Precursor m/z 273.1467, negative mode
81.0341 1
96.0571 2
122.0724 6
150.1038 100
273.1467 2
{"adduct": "[M-H]-", "formula": "C13H18N6O", "groups": "urea, pyrazole", "smiles": "Cn1ccc(NC(=O)Nc2cc(C3CCC3)nn2C)n1", "instrument": "Bruker timsTOF Pro 2", "collision_energy": "20 eV", "ccs": "188.8"}
